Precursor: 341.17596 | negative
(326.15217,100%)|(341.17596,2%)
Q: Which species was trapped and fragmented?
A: [M-H]-
Q: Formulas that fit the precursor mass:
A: C21H26O4 (+0.4 ppm), C14H23F5N4 (-3.1 ppm), C22H22N4 (-3.5 ppm); 21 CHNOPSFCl formulas within 5 ppm
Q: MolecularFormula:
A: C21H26O4
Q: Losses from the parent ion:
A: CH3 (a methyl radical) to 326.15217
Q: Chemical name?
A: Neotriptophenolide
Q: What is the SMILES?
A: COc1c(C(C)C)cc(O)c2c1CCC1C3=C(CCC21C)C(=O)OC3
Q: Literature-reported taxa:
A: Tripterygium wilfordii, Tripterygium hypoglaucum
Q: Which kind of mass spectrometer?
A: Orbitrap ID-X
Q: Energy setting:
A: NCE 30
